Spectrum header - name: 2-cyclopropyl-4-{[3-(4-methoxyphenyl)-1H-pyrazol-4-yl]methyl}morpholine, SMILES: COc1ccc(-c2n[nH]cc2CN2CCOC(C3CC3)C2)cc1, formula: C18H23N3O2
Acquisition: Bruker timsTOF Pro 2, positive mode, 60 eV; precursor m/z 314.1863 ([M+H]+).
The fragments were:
strong (>30%): 77.039 117.058 133.065 140.050 143.061 144.068 145.053 160.076 170.061 172.064
medium (5-30%): 103.055 127.042 155.061 158.061 171.058 187.087
CCS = 171.7
